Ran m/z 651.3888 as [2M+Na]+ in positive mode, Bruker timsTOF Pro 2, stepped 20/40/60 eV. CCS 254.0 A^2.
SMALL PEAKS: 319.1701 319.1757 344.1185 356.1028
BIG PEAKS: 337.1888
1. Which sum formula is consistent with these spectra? C19H26N2O2
2. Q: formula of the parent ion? C38H52N4NaO4+
